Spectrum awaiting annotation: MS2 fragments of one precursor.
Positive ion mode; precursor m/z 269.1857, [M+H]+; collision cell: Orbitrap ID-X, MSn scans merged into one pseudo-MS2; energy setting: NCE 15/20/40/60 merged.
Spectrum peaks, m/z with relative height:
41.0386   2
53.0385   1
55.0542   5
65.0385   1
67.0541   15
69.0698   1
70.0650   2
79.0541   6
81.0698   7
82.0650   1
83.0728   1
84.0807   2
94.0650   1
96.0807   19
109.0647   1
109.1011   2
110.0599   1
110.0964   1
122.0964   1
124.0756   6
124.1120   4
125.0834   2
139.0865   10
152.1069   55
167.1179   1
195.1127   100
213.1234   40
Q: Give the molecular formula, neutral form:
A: C14H24N2O3
Q: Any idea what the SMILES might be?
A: O=C(OC(C)(C)C)N1CCC2(CCCNC2=O)CC1
